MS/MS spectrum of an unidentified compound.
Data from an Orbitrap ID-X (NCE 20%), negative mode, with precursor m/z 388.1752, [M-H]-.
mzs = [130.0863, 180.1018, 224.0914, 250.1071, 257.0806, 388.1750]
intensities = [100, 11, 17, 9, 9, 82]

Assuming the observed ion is [M-H]-, M is 388.1752 + 1.0073 = 389.1825 Da.
Exam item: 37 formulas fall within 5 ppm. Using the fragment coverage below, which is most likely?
C14H24FN7O5 +0.5 ppm, 100%
C15H28N5O5P -0.8 ppm, 94%
C19H29F2NO3S -2.9 ppm, 100%
C17H23N7O4 +3.4 ppm, 100%
C21H27NO6 -3.5 ppm, 100%
Equally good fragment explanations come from C21H27NO6 and C17H23N7O4. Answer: C21H27NO6, with -3.5 ppm error and RDBE 9.
Which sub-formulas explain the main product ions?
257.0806 C15H13O4-, loss of C6H13NO2
130.0863 C6H12NO2-, loss of C15H14O4
Portions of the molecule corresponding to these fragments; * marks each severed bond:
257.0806 *C(=O)CCc1c(C)c2ccc(OC)c(C)c2oc1=O
130.0863 *NC(CC(C)C)C(=O)O
Class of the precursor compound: Carboxylic acids and derivatives / Amino acids, peptides, and analogues
Everything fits EiM07-28543, C21H27NO6, SMILES CC(C)CC(NC(=O)CCc1c(C)c2ccc(OC)c(C)c2oc1=O)C(=O)O.
